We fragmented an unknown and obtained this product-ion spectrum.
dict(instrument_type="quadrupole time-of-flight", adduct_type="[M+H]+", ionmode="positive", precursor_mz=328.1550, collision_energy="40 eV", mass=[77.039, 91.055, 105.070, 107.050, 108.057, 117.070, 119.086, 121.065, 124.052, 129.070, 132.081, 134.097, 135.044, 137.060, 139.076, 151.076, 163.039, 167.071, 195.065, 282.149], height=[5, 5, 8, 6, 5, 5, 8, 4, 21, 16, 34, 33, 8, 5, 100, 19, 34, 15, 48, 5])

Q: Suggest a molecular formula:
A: C19H21NO4
Q: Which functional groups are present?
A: carboxylic acid, methoxy, tertiary amine, benzene ring
Q: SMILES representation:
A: COc1cc(OC)cc(C(C(=O)O)N2CCc3ccccc3C2)c1
Q: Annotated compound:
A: 2-(3,5-dimethoxyphenyl)-2-(1,2,3,4-tetrahydroisoquinolin-2-yl)acetic acid
